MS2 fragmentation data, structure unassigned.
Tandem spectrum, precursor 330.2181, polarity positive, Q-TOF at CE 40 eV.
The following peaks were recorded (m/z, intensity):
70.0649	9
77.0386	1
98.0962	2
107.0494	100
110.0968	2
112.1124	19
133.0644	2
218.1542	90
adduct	[M+H]+
formula	C19H27N3O2
groups	phenol, tertiary amine, benzene ring, piperidine
smiles	CC(C)c1nnc(CN2CCC(CCc3ccc(O)cc3)CC2)o1
